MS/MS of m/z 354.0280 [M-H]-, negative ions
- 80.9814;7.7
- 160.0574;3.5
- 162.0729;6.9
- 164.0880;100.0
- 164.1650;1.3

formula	C15H14FNO4S2
fragments	164.0880 C10H11FN-; 162.0729 C10H9FN-
smiles	Cc1cc(F)c2c(c1)CCCN2S(=O)(=O)c1cc(C(=O)O)cs1
instrument	Bruker timsTOF Pro 2
collision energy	40 eV
ccs	177.9
